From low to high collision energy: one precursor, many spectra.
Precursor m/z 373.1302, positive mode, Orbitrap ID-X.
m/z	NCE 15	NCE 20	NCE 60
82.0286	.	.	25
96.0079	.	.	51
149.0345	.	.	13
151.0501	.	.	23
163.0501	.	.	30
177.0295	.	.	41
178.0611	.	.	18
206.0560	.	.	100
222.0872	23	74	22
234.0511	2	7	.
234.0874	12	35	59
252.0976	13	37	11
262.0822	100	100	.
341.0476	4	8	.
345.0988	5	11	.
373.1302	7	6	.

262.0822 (C12H12N3O4+) dominates at low energy and 206.0560 (C9H8N3O3+) at high energy.
{"adduct": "[M+H]+", "fragments": "345.0988 C16H14FN4O4+; 262.0822 C12H12N3O4+; 234.0874 C11H12N3O3+; 222.0872 C10H12N3O3+; 206.0560 C9H8N3O3+; 178.0611 C8H8N3O2+; 177.0295 C8H5N2O3+", "formula": "C18H17FN4O4", "smiles": "CCOc1ccnc2c1c(=O)n(CC(=O)Nc1ccccc1F)c(=O)n2C"}
